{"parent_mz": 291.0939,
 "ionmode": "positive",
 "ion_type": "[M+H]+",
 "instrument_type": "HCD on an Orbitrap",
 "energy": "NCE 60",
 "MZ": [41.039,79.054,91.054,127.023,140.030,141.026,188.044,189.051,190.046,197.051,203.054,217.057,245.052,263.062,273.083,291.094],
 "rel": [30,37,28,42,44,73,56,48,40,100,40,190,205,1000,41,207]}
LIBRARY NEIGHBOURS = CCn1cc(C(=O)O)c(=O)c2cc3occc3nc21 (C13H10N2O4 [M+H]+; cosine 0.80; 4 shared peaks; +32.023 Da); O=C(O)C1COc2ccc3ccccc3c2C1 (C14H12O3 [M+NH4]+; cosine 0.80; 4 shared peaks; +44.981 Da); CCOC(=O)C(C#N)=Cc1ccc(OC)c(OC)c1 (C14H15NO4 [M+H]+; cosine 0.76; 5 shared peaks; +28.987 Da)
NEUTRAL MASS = 290.0867
FORMULA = C15H12F2N2O2
FRAGMENTS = 273.083 C15H11F2N2O+, 263.062 C13H9F2N2O2+, 245.052 C13H7F2N2O+, 217.057 C12H7F2N2+, 203.054 C12H7F2N+, 197.051 C12H6FN2+
SMILES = O=C(O)c1nn(-c2ccc(F)cc2F)c2c1C1CCC2C1
